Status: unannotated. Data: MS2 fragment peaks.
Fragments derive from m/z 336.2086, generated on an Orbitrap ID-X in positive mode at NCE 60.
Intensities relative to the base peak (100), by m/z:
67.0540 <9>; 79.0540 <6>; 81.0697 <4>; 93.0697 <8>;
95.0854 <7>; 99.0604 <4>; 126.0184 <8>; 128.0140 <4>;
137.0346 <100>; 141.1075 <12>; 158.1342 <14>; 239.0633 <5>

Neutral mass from [M+H]+: 336.2086 - 1.0073 = 335.2013 Da.
Accurate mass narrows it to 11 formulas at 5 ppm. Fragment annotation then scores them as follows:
C11H26FN9S -0.8 ppm, 35%
C18H26FN3O2 +1.2 ppm, 93%
C13H27ClFN7 +3.8 ppm, 38%
Peak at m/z 137.0346: consistent with C6H5N2O2+ from C18H26FN3O2, impossible for C13H27ClFN7.
C18H26FN3O2 explains the most fragment signal, so it is taken as the formula (+1.2 ppm, 7 rings plus double bonds).
Working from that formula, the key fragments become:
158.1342 C9H17FN+, loss of C9H10N2O2
141.1075 C9H14F+, loss of C9H13N3O2
137.0346 C6H5N2O2+, loss of C12H22FN
99.0604 C6H8F+, loss of C12H19N3O2
95.0854 C7H11+, loss of C11H16FN3O2
93.0697 C7H9+, loss of C11H18FN3O2
81.0697 C6H9+, loss of C12H18FN3O2
79.0540 C6H7+, loss of C12H20FN3O2
67.0540 C5H7+, loss of C13H20FN3O2
The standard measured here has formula C18H26FN3O2 and structure CC(C)Oc1cnccc1NC(=O)N1C2CCC1CC(CCF)C2.
